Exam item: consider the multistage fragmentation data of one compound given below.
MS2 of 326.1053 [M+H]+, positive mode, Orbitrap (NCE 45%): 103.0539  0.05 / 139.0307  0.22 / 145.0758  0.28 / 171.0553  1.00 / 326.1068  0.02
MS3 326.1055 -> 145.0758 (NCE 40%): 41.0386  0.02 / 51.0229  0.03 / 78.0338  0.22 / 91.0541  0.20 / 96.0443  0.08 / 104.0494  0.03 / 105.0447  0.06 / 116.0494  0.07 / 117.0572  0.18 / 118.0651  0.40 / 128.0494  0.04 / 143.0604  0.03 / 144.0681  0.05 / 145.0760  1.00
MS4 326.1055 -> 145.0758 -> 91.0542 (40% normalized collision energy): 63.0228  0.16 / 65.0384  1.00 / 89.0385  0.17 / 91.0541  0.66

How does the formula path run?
C18H17ClN3O+ -(C9H8ClNO)-> C9H9N2+ -(C2H2N2)-> C7H7+
FORMULA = C18H16ClN3O
NAME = N-[2-(4-CHLOROPHENYL)ETHYL]-1-(PYRIDIN-3-YL)-1H-PYRROLE-2-CARBOXAMIDE
SMILES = O=C(NCCc1ccc(Cl)cc1)c1cccn1-c1cccnc1
